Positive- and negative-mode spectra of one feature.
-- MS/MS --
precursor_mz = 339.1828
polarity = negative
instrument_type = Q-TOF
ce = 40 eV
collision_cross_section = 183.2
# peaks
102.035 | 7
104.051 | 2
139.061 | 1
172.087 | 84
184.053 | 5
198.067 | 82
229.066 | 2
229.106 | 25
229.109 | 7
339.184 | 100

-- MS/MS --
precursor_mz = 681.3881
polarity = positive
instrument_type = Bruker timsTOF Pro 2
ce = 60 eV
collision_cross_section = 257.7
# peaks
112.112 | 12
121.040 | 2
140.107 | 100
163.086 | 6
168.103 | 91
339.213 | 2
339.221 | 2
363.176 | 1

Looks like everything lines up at 340.1901 from 339.1828 as [M-H]-; 340.1904 from 681.3881 as [2M+H]+ neutral.
{"formula": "C19H24N4O2", "fragments": "from the [M-H]- precursor, 229.109 C12H13N4O-, 198.067 C11H8N3O-, 184.053 C10H6N3O-, 172.087 C10H10N3-", "smiles": "Cc1n[nH]c(-c2ccccc2)c1NC(=O)CN1CCCCCCC1=O"}
